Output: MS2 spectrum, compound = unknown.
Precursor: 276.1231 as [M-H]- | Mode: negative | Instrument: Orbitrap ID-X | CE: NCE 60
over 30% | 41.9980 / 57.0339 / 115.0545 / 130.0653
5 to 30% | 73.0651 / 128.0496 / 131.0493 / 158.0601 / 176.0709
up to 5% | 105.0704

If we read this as [M-H]-, the neutral should be 276.1231 + 1.0073 = 277.1304 Da.
Neutral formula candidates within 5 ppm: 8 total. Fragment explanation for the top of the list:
C8H16FN7O3 +1.8 ppm, 95%
C6H18F3N7S +2.6 ppm, 58%
C15H19NO4 -3.7 ppm, 100%
Most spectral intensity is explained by C15H19NO4; it sits at -3.7 ppm with RDBE 7.
Can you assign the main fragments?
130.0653 C9H8N-, loss of C6H10O4
115.0545 C9H7-, loss of C6H11NO4
73.0651 C4H9O-, loss of C11H9NO3
57.0339 C3H5O-, loss of C12H13NO3
41.9980 CNO-, loss of C14H18O3; cyanate
Substructure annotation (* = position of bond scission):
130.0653 *C1Cc2ccccc2CN1*
73.0651 *OC(C)(C)C
Record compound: Boc-D-Tic-OH [C15H19NO4] C(C)(C)(C)OC(=O)N1Cc2ccccc2CC1C(=O)O
What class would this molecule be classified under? Organoheterocyclic compounds / Tetrahydroisoquinolines
